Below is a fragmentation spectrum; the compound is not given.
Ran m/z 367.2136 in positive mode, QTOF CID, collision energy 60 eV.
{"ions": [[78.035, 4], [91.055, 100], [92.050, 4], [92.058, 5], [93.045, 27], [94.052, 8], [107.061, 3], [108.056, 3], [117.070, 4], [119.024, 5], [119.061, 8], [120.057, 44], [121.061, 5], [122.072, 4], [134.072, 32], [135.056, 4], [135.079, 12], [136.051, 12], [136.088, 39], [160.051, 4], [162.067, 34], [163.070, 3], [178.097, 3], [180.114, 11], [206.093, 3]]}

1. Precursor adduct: [M+H]+
2. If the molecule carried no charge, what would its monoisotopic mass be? 366.2056
3. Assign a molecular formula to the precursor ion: C21H27N4O2+
4. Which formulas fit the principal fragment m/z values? 162.067 C8H8N3O+; 136.088 C7H10N3+; 134.072 C7H8N3+; 120.057 C6H6N3+; 91.055 C7H7+
5. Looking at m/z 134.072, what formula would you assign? C7H8N3+
6. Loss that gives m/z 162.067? C13H19NO
7. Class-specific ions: 91.055 = benzyl/tropylium
8. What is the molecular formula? C21H26N4O2
9. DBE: 11
10. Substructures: urea, benzene ring, pyridine, morpholine
11. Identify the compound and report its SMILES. O=C(Nc1cccnc1N1CCOCC1)NC(Cc1ccccc1)C1CC1
12. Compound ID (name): 3-(1-cyclopropyl-2-phenylethyl)-1-[2-(morpholin-4-yl)pyridin-3-yl]urea
